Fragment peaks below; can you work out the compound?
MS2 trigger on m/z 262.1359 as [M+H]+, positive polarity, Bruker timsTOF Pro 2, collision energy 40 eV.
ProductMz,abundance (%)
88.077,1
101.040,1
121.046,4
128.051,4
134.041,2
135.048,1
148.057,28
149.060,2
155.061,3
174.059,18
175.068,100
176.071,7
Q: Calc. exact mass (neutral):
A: 261.1277
Q: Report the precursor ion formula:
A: C14H17FN3O+
Q: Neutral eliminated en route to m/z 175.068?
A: C4H9NO
Q: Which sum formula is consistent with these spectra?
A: C14H16FN3O
Q: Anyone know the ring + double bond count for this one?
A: 8
Q: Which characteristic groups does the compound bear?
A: amide; benzene ring; imidazole; aryl fluoride
Q: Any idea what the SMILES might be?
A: Fc1ccc(C(NC(=O)CCC)c2ncc[nH]2)cc1
